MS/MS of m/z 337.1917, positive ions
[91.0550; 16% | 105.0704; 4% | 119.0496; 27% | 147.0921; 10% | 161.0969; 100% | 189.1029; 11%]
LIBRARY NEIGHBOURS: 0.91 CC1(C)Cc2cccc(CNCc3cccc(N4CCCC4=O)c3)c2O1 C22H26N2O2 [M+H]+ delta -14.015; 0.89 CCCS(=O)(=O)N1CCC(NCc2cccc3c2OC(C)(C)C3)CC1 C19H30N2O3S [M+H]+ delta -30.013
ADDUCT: [M+H]+
FORMULA: C21H24N2O2
PRECURSOR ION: C21H25N2O2+
DIAGNOSTIC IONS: 91.0550 = benzyl/tropylium
SMILES: CC(=O)N1CCc2cc(NCc3cccc4c3OC(C)(C)C4)ccc21
INSTRUMENT: Bruker timsTOF Pro 2
COLLISION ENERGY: 20/40/60 eV combined
CCS: 188.9
